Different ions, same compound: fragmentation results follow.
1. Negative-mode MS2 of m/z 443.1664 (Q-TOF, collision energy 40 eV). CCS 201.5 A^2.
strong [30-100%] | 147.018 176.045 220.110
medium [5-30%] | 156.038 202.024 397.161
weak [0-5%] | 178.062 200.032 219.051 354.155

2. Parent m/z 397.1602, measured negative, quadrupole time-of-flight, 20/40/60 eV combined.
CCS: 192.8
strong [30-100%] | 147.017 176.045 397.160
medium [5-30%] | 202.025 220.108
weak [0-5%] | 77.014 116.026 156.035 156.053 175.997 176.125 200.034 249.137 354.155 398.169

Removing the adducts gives 398.1682 from 443.1664 as [M+HCOO]-, 398.1675 from 397.1602 as [M-H]-.
Provide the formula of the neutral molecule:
C17H21F3N6O2
Major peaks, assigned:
from the [M-H]- precursor, 220.108 C11H14N3O2-; 202.025 C7H3F3N3O-; 176.045 C6H5F3N3-; 147.017 C5H2F3N2-
Identify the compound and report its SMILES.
CC(C)n1cc(C2OCCC2NC(=O)NCc2cnc(C(F)(F)F)nc2)cn1
